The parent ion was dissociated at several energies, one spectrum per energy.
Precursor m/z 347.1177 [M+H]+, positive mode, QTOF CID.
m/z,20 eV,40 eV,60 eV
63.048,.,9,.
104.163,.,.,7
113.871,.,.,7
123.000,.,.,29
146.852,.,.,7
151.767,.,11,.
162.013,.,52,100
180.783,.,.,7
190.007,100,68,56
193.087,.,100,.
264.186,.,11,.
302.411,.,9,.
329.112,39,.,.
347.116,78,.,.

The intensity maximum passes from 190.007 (C8H4N3OS+) at low energy to 162.013 (C7H4N3S+) at high energy.
Candidate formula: C16H18N4O3S
Inferred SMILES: O=C(O)CCC1CCCN(C(=O)c2csc(-c3ncccn3)n2)C1
